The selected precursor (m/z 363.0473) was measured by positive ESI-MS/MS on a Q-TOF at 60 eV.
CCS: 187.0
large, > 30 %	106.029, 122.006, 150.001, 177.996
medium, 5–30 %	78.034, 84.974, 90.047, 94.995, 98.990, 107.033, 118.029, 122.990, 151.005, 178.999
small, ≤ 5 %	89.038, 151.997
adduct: [M+H]+
fragments: 177.996 C8H4NO2S+; 150.001 C7H4NOS+; 122.990 C6H3OS+; 122.006 C6H4NS+; 90.047 C7H6+; 89.038 C7H5+
formula: C16H14N2O4S2
rdbe: 11
name: 2-(furan-3-yl)-N-(4-methanesulfonyl-3-methylphenyl)-1,3-thiazole-4-carboxamide
smiles: c1cocc1-c1nc(C(=O)Nc2ccc(S(C)(=O)=O)c(C)c2)cs1
